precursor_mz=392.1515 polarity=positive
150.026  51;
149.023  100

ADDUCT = [M+Na]+
CANDIDATE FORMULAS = C19H23N5OS (-0.1 ppm), C8H23ClF3N9O2 (+2.0 ppm), C21H24ClN3O (+4.0 ppm), C12H25F5N3O2P (+4.9 ppm); 31 CHNOPSFCl formulas within 5 ppm
FORMULA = C19H23N5OS
FRAGMENTS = 149.023 C9H4NNa+
RDBE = 11
SMILES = Cc1cc(C)n(-c2nc(CCNC(=O)c3cccc(N(C)C)c3)cs2)n1
INSTRUMENT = Orbitrap ID-X
COLLISION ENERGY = NCE 45
